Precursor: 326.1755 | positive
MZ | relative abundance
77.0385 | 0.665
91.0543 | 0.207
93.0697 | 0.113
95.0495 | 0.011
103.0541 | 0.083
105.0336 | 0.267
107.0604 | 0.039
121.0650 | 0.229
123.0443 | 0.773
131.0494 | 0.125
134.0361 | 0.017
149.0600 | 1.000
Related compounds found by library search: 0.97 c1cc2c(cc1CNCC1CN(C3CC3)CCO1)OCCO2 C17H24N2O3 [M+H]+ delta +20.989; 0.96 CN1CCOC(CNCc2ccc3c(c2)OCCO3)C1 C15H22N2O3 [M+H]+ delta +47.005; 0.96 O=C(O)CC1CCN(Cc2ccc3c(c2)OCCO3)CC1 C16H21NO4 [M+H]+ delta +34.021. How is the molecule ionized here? [M+H]+. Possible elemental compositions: C20H23NO3 (+1.3 ppm), C17H24FNO4 (-2.2 ppm), C11H28N5O2PS (-5.9 ppm), C13H20FN7O2 (+6.1 ppm), C15H29F2NS2 (-8.4 ppm); 30 CHNOPSFCl formulas within 10 ppm. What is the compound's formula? C20H23NO3. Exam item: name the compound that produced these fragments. [(2,3-dihydro-1,4-benzodioxin-6-yl)methyl]({[(2S,3R)-2-phenyloxolan-3-yl]methyl})amine. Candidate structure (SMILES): c1ccc(C2OCCC2CNCc2ccc3c(c2)OCCO3)cc1. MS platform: Bruker timsTOF Pro 2. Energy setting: 60 eV. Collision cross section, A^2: 177.5.
